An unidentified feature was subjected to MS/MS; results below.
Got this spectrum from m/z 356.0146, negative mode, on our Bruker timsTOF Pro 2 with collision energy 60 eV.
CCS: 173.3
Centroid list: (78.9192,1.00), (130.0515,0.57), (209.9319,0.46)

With [M-H]- as the ion type, we get M = 356.0146 + 1.0073 = 357.0219.
The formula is C14H16BrNO5 (+1.9 ppm, RDBE 7).
Observed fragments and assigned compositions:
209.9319 C8H3BrO2-, loss of C6H12NO3
130.0515 C5H8NO3-, loss of C9H7BrO2
78.9192 Br-, loss of C14H15NO5; bromide
Fragment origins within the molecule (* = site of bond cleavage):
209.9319 *Oc1ccc(Br)cc1CC(*)=O
130.0515 *N1CCOCC1C(=O)O
So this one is 4-[2-(5-bromo-2-methoxyphenyl)acetyl]morpholine-3-carboxylic acid, C14H16BrNO5, with SMILES O=C(O)C1COCCN1C(=O)Cc1cc(Br)ccc1OC.
